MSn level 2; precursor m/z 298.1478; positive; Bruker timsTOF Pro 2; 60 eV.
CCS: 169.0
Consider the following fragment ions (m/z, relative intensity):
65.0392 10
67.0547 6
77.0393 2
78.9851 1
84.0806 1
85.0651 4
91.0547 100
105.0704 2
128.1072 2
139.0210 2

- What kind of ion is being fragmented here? [M+H]+
- Formula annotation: C15H23NO3S
- Which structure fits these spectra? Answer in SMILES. Cc1ccc(S(=O)(=O)CC(C)NC2CCCOC2)cc1
